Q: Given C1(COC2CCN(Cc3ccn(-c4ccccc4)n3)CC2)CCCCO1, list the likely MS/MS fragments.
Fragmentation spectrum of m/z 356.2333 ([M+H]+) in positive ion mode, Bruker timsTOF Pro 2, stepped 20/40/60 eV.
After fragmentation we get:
| m/z | rel. int. | ion |
|---|---|---|
| 116.050 | 42 |  |
| 117.058 | 72 |  |
| 130.066 | 109 |  |
| 156.069 | 20 | C10H8N2+ |
| 157.077 | 999 | C10H9N2+ |
| 240.150 | 149 | C15H18N3+ |
| 356.235 | 880 | C21H30N3O2+ |
